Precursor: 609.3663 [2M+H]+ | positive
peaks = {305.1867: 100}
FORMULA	C17H24N2O3
GROUPS	amide, methoxy, secondary amine, benzene ring, piperazine
SMILES	CC=Cc1ccc(OCC(=O)N2CCNCC2C)c(OC)c1
INSTRUMENT	Bruker timsTOF Pro 2
COLLISION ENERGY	20 eV
CCS	251.9
